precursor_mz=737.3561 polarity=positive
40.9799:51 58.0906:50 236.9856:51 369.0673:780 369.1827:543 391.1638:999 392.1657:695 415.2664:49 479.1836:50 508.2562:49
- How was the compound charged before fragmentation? [2M+H]+
- Assigned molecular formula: C21H24N2O4
- Which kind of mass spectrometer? Bruker timsTOF Pro 2
- CE: stepped 20/40/60 eV
- Collision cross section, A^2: 271.1
